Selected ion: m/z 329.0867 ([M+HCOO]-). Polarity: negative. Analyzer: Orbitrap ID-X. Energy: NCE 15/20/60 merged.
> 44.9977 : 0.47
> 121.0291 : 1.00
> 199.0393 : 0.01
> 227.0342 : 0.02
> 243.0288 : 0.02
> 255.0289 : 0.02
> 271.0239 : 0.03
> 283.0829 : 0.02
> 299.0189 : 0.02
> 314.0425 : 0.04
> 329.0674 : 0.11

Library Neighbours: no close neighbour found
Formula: C13H16O7
Smiles: C(O)C1OC(Oc2ccc(C=O)cc2)C(O)C(O)C1O
Name: Helicide
